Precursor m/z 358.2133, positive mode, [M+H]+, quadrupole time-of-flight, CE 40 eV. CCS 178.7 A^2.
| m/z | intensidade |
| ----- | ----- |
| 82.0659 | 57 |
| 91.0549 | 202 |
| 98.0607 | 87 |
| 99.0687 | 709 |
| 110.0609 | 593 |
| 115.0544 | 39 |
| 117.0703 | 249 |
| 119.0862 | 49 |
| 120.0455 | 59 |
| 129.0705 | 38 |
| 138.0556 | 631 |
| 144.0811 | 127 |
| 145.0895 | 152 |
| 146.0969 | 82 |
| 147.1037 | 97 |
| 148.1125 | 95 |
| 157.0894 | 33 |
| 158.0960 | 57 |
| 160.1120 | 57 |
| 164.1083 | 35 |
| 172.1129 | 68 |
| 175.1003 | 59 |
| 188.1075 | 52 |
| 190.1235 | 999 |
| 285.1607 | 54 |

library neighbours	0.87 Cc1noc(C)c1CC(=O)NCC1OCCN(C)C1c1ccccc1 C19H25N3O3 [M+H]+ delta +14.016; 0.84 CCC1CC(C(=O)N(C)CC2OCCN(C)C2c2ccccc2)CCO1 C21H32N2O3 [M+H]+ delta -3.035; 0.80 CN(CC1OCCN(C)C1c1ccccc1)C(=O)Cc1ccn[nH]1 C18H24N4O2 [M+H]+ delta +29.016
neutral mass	357.2052
formula	C20H27N3O3
fragments	190.1235 C12H16NO+; 138.0556 C7H8NO2+; 99.0687 C5H9NO+
diagnostic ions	91.0549 = benzyl/tropylium
smiles	Cc1noc(C)c1CC(=O)N(C)CC1OCCN(C)C1c1ccccc1
